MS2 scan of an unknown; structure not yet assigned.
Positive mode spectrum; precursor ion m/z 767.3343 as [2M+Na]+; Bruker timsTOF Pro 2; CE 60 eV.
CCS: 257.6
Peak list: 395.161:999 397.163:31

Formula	C17H28N2O5S
Rdbe	5
Smiles	O=C(O)C1CCCN(S(=O)(=O)C2CCCN(C(=O)C3CCCC3)C2)C1
